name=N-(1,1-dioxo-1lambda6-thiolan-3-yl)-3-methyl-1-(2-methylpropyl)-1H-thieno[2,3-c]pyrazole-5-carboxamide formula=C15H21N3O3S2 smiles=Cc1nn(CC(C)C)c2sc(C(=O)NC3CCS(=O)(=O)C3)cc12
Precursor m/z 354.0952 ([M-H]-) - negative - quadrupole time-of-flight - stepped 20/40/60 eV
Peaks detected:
63.9636:7[O2S-] 78.9872:12[CH3O2S-] 94.9837:6 96.0460:6[C5H6NO-] 136.0109:22[C6H4N2S-] 149.0182:20[C7H5N2S-] 193.0807:78[C10H13N2S-] 236.0870:5[C11H14N3OS-] 354.0954:100[C15H20N3O3S2-]
